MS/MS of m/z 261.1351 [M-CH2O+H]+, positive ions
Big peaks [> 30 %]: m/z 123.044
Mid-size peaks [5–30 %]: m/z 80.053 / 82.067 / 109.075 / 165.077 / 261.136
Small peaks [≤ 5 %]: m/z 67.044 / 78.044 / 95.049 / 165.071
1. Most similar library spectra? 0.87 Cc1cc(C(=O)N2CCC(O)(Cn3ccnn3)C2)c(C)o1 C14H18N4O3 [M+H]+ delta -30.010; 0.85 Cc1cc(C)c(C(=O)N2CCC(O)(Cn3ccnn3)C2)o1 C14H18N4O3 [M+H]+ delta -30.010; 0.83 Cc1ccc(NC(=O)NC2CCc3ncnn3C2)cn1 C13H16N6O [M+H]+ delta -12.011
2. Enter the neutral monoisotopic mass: 290.1379
3. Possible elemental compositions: C14H18N4O3 (+1.7 ppm), C11H19FN4O4 (-2.2 ppm), C14H18F4N2 (-7.7 ppm); 18 CHNOPSFCl formulas within 10 ppm
4. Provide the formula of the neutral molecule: C14H18N4O3
5. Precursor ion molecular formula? C13H17N4O2+
6. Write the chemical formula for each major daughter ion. 165.077 C7H9N4O+; 123.044 C7H7O2+; 95.049 C6H7O+; 82.067 C5H8N+
7. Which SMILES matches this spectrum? COC1CN(C(=O)c2oc(C)cc2C)CC1c1c[nH]nn1
8. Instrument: Bruker timsTOF Pro 2
9. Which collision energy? stepped 20/40/60 eV
10. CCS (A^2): 157.8
